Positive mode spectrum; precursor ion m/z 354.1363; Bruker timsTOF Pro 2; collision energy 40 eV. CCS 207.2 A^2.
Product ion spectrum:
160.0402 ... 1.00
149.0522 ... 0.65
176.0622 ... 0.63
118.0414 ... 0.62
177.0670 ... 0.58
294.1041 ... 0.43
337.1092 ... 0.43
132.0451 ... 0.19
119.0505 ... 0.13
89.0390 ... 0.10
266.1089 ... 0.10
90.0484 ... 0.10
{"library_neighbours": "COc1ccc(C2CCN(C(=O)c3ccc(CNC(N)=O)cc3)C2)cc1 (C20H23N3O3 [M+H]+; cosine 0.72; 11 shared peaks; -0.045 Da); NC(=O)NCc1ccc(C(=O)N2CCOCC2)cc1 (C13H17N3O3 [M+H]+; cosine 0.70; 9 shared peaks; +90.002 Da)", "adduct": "[M+H]+", "formula": "C18H16FN5O2", "neutral_losses": "H3N (ammonia) to 337.1092", "smiles": "NC(=O)NCc1ccc(C(=O)Nc2c[nH]nc2-c2ccccc2F)cc1", "name": "4-[(carbamoylamino)methyl]-N-[3-(2-fluorophenyl)-1H-pyrazol-4-yl]benzamide"}
